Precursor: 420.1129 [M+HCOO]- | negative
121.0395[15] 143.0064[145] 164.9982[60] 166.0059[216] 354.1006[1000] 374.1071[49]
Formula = C19H19ClFN3O2
Fragments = 374.1071 C19H18ClFN3O2-; 354.1006 C19H17ClN3O2-; 143.0064 C7H5ClF-
Smiles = O=C(Cc1c(F)cccc1Cl)NC1CCN(C(=O)c2ccncc2)CC1
Instrument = Bruker timsTOF Pro 2
Collision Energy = stepped 20/40/60 eV
Ccs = 201.0
